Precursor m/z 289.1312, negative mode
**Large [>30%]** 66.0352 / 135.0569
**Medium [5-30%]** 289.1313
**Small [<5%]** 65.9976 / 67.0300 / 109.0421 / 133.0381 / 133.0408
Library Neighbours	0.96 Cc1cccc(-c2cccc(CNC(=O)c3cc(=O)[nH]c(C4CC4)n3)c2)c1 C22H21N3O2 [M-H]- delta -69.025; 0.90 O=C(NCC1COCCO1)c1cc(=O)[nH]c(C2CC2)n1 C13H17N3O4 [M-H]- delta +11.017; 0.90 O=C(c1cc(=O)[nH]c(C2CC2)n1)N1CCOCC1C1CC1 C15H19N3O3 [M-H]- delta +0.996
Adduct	[M-H]-
Neutral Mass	290.1379
Candidate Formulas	C11H19FN4O4 (-1.9 ppm), C14H18N4O3 (+2.0 ppm), C12H23N2O4P (-3.7 ppm); 18 CHNOPSFCl formulas within 10 ppm
Formula	C14H18N4O3
Precursor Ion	C14H17N4O3-
Fragments	135.0569 C7H7N2O-, 109.0421 C5H5N2O-, 67.0300 C3H3N2-, 66.0352 C4H4N-
Rdbe	8
Smiles	CN1C(=O)CCC1CNC(=O)c1cc(=O)[nH]c(C2CC2)n1
Name	2-cyclopropyl-N-[(1-methyl-5-oxopyrrolidin-2-yl)methyl]-6-oxo-1,6-dihydropyrimidine-4-carboxamide
Instrument	Bruker timsTOF Pro 2
Collision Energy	40 eV
Ccs	177.8
